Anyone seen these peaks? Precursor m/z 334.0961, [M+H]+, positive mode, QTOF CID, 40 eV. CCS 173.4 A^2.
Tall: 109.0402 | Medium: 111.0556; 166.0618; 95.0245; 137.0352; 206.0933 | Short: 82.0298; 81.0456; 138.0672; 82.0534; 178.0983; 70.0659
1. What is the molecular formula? C16H16ClN3O3
2. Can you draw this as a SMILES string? COc1nccc(C(=O)N2CCC(Oc3cccc(Cl)c3)C2)n1
